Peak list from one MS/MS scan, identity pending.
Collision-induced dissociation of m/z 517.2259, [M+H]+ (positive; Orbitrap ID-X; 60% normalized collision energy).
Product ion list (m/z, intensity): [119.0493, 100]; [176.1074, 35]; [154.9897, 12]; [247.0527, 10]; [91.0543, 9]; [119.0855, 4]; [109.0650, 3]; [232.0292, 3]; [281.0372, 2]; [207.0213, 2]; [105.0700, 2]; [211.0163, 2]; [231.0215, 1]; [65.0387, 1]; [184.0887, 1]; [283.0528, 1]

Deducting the [M+H]+ adduct from the precursor gives 517.2259 - 1.0073 = 516.2186 Da.
Of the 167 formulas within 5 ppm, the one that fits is C31H33ClN2O3 (+1.3 ppm, RDBE 16).
Taking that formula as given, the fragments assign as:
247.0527 C14H12ClO2+, loss of C17H22N2O
176.1074 C11H14NO+, loss of C20H20ClNO2
119.0493 C8H7O+, loss of C23H27ClN2O2
91.0543 C7H7+, loss of C24H27ClN2O3; benzyl/tropylium
These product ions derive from Cc1ccc(C(=O)N(CCCN)C(c2oc3cc(Cl)ccc3c(=O)c2Cc2ccccc2)C(C)C)cc1, molecular formula C31H33ClN2O3.
Identify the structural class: Homoisoflavones
